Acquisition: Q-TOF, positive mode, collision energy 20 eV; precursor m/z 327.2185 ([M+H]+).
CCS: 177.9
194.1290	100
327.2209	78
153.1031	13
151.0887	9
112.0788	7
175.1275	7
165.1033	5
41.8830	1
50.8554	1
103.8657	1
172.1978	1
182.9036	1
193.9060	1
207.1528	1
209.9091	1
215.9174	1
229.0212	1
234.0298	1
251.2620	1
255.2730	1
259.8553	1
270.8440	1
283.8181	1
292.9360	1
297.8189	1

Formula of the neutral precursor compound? C19H26N4O. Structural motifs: secondary amine, pyridine, imidazole. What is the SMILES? Cn1ccnc1C1OCCC1CNCC1(c2ccccn2)CCC1.
